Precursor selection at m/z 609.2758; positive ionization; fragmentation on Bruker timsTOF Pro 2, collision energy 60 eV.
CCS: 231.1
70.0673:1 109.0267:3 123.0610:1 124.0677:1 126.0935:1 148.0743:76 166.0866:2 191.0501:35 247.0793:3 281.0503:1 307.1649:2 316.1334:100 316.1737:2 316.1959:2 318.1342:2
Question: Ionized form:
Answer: [2M+Na]+
Question: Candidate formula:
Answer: C16H20FNO3
Question: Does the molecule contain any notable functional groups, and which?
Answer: carboxylic acid; amide; benzene ring; aryl fluoride
Question: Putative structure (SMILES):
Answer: O=C(O)C(C)CN(C(=O)C(C)c1ccccc1F)C1CC1
